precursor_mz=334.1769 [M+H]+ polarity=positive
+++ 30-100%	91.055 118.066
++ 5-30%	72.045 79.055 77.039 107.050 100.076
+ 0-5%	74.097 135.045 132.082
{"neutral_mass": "333.1689", "formula": "C17H23N3O4", "smiles": "CCN(CC)C(=O)NC1CCN(C(C(=O)O)c2ccccc2)C1=O", "instrument": "Bruker timsTOF Pro 2", "collision_energy": "60 eV", "ccs": "181.2"}
